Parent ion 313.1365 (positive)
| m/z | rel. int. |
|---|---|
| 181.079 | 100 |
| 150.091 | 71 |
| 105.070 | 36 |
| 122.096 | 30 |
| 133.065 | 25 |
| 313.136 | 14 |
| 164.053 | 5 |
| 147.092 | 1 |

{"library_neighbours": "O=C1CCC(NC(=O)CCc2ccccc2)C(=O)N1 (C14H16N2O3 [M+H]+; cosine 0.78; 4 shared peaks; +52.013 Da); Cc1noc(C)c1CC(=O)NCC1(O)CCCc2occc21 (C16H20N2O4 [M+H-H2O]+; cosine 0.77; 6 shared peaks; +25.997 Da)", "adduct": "[M+H]+", "formula": "C18H20N2OS", "precursor_ion": "C18H21N2OS+", "rdbe": "10", "smiles": "Cc1cccc(NC(S)=NC(=O)CCc2ccccc2)c1C", "instrument": "Orbitrap ID-X", "collision_energy": "20% (normalized)"}
